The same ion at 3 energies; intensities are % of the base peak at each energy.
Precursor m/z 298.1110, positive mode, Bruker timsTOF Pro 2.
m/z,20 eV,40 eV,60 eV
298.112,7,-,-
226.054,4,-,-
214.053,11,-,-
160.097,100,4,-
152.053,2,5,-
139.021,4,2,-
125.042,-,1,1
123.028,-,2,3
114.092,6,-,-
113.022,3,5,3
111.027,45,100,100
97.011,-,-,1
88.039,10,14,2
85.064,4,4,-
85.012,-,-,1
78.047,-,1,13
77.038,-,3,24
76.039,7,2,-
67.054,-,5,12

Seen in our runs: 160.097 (C7H14NO3+) tops the low-energy scan, 111.027 (C6H7S+) tops the high-energy scan.
Precursor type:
[M+H]+
Which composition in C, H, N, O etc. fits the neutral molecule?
C14H19NO4S
Q: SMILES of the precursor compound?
C1COCCC1N(CC(=O)O)C(=O)Cc1ccc(C)s1
Best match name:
2-[2-(5-methylthiophen-2-yl)-N-(oxan-4-yl)acetamido]acetic acid
